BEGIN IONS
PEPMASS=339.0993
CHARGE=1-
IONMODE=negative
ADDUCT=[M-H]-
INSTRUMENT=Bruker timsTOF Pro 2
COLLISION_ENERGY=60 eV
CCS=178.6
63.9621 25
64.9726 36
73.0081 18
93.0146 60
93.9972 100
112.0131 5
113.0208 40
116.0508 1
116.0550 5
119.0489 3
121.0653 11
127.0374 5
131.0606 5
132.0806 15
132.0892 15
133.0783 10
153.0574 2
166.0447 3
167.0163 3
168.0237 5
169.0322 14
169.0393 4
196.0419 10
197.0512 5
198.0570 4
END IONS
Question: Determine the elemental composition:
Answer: C16H18F2N2O2S
Question: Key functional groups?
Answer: secondary amine; sulfonamide; benzene ring; aryl fluoride
Question: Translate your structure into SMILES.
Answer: CNS(=O)(=O)c1cccc(C(C)NCc2ccc(F)c(F)c2)c1
